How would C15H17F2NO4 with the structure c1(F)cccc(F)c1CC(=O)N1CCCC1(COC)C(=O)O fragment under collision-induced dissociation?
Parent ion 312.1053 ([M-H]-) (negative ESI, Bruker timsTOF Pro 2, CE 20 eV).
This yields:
**+++, > 30 %** 158.0826 [C7H12NO3-]
**++, 5–30 %** 153.0159 [C8H3F2O-] 216.0835 [C13H11FNO-] 236.0895 [C13H12F2NO-]
